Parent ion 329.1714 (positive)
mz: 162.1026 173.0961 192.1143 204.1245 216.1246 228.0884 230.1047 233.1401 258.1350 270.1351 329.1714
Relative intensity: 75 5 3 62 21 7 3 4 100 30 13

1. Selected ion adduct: [M+H]+
2. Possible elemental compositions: C16H20N6O2 (-2.0 ppm), C8H22ClFN10O (-2.9 ppm), C24H21F (+4.2 ppm); 24 CHNOPSFCl formulas within 5 ppm
3. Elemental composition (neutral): C16H20N6O2
4. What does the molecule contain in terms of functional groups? amide; pyrazole; pyrimidine
5. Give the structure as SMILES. CC(=O)N1CC(C(=O)Nc2cc(C(C)C)nn2-c2ncccn2)C1
6. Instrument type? Orbitrap ID-X
7. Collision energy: 30% (normalized)
